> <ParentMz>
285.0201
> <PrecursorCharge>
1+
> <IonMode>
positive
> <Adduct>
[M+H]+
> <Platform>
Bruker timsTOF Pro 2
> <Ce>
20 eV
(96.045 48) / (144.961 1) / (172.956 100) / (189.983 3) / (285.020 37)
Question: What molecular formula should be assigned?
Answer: C12H10Cl2N2O2
Question: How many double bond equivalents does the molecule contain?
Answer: 8
Question: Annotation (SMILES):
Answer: Cc1cnc(CNC(=O)c2cc(Cl)ccc2Cl)o1
